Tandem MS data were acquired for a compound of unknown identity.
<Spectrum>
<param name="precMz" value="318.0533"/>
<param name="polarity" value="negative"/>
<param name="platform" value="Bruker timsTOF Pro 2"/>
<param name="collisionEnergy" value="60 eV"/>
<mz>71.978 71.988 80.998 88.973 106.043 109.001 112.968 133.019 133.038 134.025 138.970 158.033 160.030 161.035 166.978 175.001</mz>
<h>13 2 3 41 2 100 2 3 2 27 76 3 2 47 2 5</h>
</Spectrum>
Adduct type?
[M-H]-
Formula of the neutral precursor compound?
C12H12F3N3O2S
Best-matching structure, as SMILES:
COc1cccc(CNc2nnc(C(F)(F)F)s2)c1OC
